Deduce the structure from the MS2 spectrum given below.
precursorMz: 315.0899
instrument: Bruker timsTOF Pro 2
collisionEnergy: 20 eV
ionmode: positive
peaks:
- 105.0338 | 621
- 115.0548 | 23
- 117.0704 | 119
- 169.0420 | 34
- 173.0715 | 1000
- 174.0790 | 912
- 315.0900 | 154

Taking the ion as [M+H]+, the neutral mass is 315.0899 - 1.0073 = 314.0826 Da.
Taking C17H15ClN2O2 from the 63 candidates at 10 ppm (+1.3 ppm error, RDBE 11).
Major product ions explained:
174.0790 C10H10N2O+, loss of C7H6ClO
173.0715 C10H9N2O+, loss of C7H7ClO
169.0420 C9H10ClO+, loss of C8H6N2O
117.0704 C9H9+, loss of C8H7ClN2O2
105.0338 C7H5O+, loss of C10H11ClN2O
Structural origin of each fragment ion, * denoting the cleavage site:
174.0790 *C(C)c1nnc(-c2ccccc2)o1
173.0715 *C(C)c1nnc(-c2ccccc2)o1
169.0420 *C(C)Oc1ccc(Cl)c(C)c1
105.0338 *Oc1ccc(*)c(C)c1
Record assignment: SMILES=Cc1cc(OC(C)c2nnc(-c3ccccc3)o2)ccc1Cl; formula=C17H15ClN2O2
